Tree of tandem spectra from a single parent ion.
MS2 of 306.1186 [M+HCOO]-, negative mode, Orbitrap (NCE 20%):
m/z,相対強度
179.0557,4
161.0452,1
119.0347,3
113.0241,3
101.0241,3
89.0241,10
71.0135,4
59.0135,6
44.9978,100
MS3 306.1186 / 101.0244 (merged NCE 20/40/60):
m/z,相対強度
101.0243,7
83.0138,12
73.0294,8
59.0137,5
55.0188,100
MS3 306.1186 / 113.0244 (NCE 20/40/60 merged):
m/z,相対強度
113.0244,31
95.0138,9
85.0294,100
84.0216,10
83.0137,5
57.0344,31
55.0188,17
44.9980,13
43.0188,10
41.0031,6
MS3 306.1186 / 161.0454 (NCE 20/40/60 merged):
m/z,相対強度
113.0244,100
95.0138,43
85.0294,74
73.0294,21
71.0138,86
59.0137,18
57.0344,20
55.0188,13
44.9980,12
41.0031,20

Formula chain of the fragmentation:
C12H20NO8-, minus C8H15NO5 gives C4H5O3-
C12H20NO8-, minus C7H15NO5 gives C5H5O3-
C12H20NO8-, minus C6H11NO3 gives C6H9O5-
{"formula": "C11H19NO6", "class": "Organic oxygen compounds > Organooxygen compounds > Carbohydrates and carbohydrate conjugates", "smiles": "CC(C#N)C(C)OC1OC(CO)C(O)C(O)C1O"}
